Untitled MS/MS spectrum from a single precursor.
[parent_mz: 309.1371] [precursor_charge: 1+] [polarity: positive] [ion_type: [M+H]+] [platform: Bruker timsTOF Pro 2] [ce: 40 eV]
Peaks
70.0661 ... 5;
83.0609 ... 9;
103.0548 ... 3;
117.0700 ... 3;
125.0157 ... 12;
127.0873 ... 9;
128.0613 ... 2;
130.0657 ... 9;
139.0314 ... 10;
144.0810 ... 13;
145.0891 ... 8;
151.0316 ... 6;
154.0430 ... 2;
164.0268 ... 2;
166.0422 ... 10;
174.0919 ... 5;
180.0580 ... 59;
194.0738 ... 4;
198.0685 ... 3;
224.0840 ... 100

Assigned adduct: [M+H]+. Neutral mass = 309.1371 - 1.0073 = 308.1298 Da.
formula_candidates=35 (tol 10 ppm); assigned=C16H21ClN2O2; error=+2.2 ppm; rdbe=7
Sub-formulas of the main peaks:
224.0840 C12H15ClNO+, loss of C4H7NO
180.0580 C10H11ClN+, loss of C6H11NO2
166.0422 C9H9ClN+, loss of C7H13NO2
144.0810 C10H10N+, loss of C6H12ClNO2
139.0314 C8H8Cl+, loss of C8H14N2O2
130.0657 C9H8N+, loss of C7H14ClNO2
127.0873 C6H11N2O+, loss of C10H11ClO
125.0157 C7H6Cl+, loss of C9H16N2O2; chlorobenzyl
83.0609 C4H7N2+, loss of C12H15ClO2
Conclusion: 2-[2-(2-chlorophenyl)morpholin-4-yl]-N-cyclopropylpropanamide, C16H21ClN2O2, CC(C(=O)NC1CC1)N1CCOC(c2ccccc2Cl)C1.
